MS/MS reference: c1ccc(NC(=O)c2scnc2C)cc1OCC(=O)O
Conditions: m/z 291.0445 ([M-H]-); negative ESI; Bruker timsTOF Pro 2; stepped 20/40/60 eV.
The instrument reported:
70.9964 21
98.0068 12
134.0252 55
148.0407 2
192.0296 2
233.0394 100
291.0457 7
CCS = 166.9
